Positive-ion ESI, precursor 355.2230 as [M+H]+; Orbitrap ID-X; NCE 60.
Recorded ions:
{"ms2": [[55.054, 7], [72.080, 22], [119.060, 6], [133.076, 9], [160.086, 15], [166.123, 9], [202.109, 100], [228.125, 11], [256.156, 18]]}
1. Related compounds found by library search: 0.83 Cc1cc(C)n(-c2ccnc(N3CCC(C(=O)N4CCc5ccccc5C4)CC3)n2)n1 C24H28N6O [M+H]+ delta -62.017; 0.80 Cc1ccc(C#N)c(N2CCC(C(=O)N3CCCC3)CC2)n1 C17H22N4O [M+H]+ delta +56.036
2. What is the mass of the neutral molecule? 354.2168
3. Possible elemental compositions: C18H36ClFOS (-0.6 ppm), C19H34N2S2 (-1.7 ppm), C19H26N6O (-3.1 ppm), C13H31ClN6O3 (+3.1 ppm), C11H28ClFN10 (-3.9 ppm); 19 CHNOPSFCl formulas within 5 ppm
4. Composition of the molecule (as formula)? C19H26N6O
5. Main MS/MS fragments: 256.156 C14H18N5+, 228.125 C12H14N5+, 202.109 C10H12N5+, 166.123 C10H16NO+, 160.086 C9H10N3+, 133.076 C8H9N2+, 72.080 C4H10N+, 55.054 C4H7+
6. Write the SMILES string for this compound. Cc1cc(C)n(-c2cncc(N3CCC(C(=O)N4CCCC4)CC3)n2)n1
